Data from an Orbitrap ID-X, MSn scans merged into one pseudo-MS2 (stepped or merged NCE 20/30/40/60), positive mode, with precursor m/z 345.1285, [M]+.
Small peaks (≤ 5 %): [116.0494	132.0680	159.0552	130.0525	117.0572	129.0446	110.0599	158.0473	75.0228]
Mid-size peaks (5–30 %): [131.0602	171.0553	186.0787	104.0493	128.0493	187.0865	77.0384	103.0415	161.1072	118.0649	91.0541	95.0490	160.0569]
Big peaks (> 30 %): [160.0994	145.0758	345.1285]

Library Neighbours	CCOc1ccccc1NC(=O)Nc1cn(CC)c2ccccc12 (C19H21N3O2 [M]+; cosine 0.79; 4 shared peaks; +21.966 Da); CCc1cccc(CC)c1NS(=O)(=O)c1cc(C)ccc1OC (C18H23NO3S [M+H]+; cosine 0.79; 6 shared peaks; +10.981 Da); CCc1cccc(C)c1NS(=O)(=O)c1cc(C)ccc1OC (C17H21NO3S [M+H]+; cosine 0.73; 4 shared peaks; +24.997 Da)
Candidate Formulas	C18H17F2N3O2 (+0.5 ppm), C13H20F5N3S (-2.2 ppm), C11H24ClN3O7 (-3.6 ppm), C14H24N3O3PS (+4.2 ppm); 36 CHNOPSFCl formulas within 5 ppm
Formula	C18H17F2N3O2
Precursor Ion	C18H17F2N3O2+
Diagnostic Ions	77.0384 = phenyl
Rdbe	11
Smiles	c1cc(NC(=O)Nc2cn(CC)c3ccccc23)ccc1OC(F)F
